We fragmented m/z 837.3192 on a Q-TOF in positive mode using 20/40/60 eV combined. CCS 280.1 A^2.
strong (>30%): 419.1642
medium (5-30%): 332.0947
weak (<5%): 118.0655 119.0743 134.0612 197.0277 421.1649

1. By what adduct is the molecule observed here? [2M+H]+
2. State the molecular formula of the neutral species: C21H26N2O5S
3. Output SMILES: O=S(=O)(NCc1ccc(CN2CCC(O)C2)cc1)c1cccc2c1OCCCO2
